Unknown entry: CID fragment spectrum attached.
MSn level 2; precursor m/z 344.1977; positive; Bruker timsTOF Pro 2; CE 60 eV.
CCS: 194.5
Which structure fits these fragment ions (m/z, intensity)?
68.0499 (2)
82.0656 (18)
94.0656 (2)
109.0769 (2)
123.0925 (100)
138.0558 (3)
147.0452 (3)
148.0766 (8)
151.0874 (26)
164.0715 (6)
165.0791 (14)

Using [M+H]+, the arithmetic 344.1977 - 1.0073 gives 343.1904 Da for M.
A 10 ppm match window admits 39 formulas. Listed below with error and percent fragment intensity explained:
C16H26FN3O4 -0.9 ppm, 98%
C19H25N3O3 +2.4 ppm, 100%
C13H26N7O2P +5.4 ppm, 100%
C12H22FN9O2 +6.9 ppm, 100%
C16H29N3O3S -7.4 ppm, 98%
Rather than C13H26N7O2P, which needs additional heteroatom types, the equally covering C19H25N3O3 is selected (+2.4 ppm, RDBE 9).
Key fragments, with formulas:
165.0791 C9H11NO2+, loss of C10H15N2O
164.0715 C9H10NO2+, loss of C10H16N2O
151.0874 C8H11N2O+, loss of C11H15NO2
148.0766 C9H10NO+, loss of C10H16N2O2
147.0452 C9H7O2+, loss of C10H19N3O
123.0925 C7H11N2+, loss of C12H15NO3
Q: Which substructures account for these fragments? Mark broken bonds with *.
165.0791 *Nc1cc2c(cc1O*)CC(C)O2
164.0715 *Nc1cc2c(cc1O*)CC(C)O2
151.0874 *C(=O)Cc1c(C)nn(C)c1C
148.0766 *Nc1cc2c(cc1*)CC(C)O2
The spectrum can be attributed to N-(5-ethoxy-2-methyl-2,3-dihydro-1-benzofuran-6-yl)-2-(1,3,5-trimethyl-1H-pyrazol-4-yl)acetamide, C19H25N3O3, c1(CC(=O)Nc2cc3c(cc2OCC)CC(C)O3)c(C)nn(C)c1C.
